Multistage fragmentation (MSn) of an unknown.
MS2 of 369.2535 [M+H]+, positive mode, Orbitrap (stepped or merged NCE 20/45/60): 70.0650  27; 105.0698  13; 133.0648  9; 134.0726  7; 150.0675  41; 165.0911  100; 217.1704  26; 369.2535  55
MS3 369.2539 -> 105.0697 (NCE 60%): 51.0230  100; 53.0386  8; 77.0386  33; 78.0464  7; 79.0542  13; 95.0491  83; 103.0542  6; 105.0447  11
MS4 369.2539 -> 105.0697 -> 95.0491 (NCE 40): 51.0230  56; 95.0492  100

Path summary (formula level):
C23H33N2O2+ -(C15H24N2O2)-> C8H9+
{"formula": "C23H32N2O2", "smiles": "COc1ccc(CCN2CCN(CCCc3ccccc3)CC2)cc1OC", "name": "Cutamesine"}
